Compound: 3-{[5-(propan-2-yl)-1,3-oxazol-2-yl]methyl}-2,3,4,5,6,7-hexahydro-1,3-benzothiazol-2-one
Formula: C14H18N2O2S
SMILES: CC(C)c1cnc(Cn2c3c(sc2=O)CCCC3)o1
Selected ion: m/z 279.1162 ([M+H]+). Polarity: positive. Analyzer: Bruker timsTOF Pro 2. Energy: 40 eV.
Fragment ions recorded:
79.0549:21 81.0581:28[C5H7N+] 82.0659:57[C5H8N+] 94.0657:35[C6H8N+] 96.0812:45[C6H10N+] 110.0604:20[C6H8NO+] 124.0761:100[C7H10NO+] 140.0533:35[C7H10NS+]
CCS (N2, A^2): 165.8
